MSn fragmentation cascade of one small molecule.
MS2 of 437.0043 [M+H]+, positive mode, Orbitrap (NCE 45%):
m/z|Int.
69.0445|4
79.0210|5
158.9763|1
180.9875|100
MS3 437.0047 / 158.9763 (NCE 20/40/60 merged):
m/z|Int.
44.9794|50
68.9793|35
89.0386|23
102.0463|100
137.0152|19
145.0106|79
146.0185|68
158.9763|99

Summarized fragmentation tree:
C20H16Cl3N2OS+, minus C13H11ClN2OS gives C7H5Cl2+
Question: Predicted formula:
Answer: C20H15Cl3N2OS
Question: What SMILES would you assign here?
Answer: Clc1ccc(C(Cn2ccnc2)OCc2csc3c(Cl)cccc23)c(Cl)c1
Question: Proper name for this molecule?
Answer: Sertaconazole
